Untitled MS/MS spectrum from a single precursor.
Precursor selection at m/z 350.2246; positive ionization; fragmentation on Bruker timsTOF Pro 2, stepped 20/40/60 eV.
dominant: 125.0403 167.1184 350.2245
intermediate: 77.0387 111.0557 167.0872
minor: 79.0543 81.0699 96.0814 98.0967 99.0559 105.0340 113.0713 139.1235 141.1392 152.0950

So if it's [M+H]+, the molecule itself is 350.2246 - 1.0073 = 349.2173 Da.
Formula: C19H28FN3O2, +2.2 ppm, RDBE 7 (one of 23 candidates at 10 ppm).
Peak-by-peak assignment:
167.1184 C9H15N2O+, loss of C10H14FNO
167.0872 C10H12FO+, loss of C9H17N3O
141.1392 C8H17N2+, loss of C11H12FNO2
125.0403 C7H6FO+, loss of C12H23N3O
111.0557 C5H7N2O+, loss of C14H22FNO
105.0340 C7H5O+, loss of C12H24FN3O
77.0387 C6H5+, loss of C13H24FN3O2; phenyl
Product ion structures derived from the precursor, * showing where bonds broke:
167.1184 *C(=O)N1CCC2CCC(C1)N2C
167.0872 *Cc1ccc(OC(C)C)c(F)c1
141.1392 *N1CCC2CCC(C1)N2C
125.0403 *Cc1ccc(O*)c(F)c1
The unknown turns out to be N-{[3-fluoro-4-(propan-2-yloxy)phenyl]methyl}-9-methyl-3,9-diazabicyclo[4.2.1]nonane-3-carboxamide; its formula is C19H28FN3O2 and its SMILES is CC(C)Oc1ccc(CNC(=O)N2CCC3CCC(C2)N3C)cc1F.
